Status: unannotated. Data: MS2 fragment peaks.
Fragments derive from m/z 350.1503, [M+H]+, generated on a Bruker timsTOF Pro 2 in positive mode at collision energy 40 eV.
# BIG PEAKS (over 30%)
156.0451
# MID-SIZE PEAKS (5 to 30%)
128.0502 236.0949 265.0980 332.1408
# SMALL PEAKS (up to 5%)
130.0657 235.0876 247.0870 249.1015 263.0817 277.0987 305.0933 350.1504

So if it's [M+H]+, the molecule itself is 350.1503 - 1.0073 = 349.1430 Da.
How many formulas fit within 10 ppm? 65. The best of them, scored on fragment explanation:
C20H19N3O3 +1.1 ppm, 99%
C14H20N7O2P +4.0 ppm, 100%
C13H16FN9O2 +5.5 ppm, 96%
Parsimony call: C20H19N3O3 (+1.1 ppm, RDBE 13) beats C14H20N7O2P, which covers the fragments equally but needs more heteroatom kinds.
Annotated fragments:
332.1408 C20H18N3O2+, loss of water (H2O)
265.0980 C16H13N2O2+, loss of C4H7NO
236.0949 C15H12N2O+, loss of C5H8NO2
156.0451 C10H6NO+, loss of C10H14N2O2
128.0502 C9H6N+, loss of C11H14N2O3
Possible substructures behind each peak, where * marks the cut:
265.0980 *Oc1cccc(NC(=O)c2ccc3ncccc3c2)c1
156.0451 *C(=O)c1ccc2ncccc2c1
128.0502 *c1ccc2ncccc2c1
Hit: N-{3-[(ethylcarbamoyl)methoxy]phenyl}quinoline-6-carboxamide, C20H19N3O3, CCNC(=O)COc1cccc(NC(=O)c2ccc3ncccc3c2)c1
